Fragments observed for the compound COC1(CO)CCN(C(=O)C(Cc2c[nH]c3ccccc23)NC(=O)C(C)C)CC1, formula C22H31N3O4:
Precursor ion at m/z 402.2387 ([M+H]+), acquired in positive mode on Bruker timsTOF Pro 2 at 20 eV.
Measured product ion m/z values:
114.092;16
146.118;100
159.093;2
229.134;24
257.129;27
